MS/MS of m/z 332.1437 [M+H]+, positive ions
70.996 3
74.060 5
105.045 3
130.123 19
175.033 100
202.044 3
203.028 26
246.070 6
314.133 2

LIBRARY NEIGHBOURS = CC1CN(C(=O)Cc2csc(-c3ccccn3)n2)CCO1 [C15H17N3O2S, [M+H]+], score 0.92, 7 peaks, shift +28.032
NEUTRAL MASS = 331.1354
CANDIDATE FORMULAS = C17H21N3O2S (+2.9 ppm), C12H21F4N3OS (+6.9 ppm), C19H22ClNO2 (+7.6 ppm); 53 CHNOPSFCl formulas within 10 ppm
FORMULA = C17H21N3O2S
PRECURSOR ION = C17H22N3O2S+
SMILES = CC(C)C1CN(C(=O)Cc2csc(-c3cccnc3)n2)CCO1
INSTRUMENT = Bruker timsTOF Pro 2
COLLISION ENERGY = 40 eV
CCS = 183.8
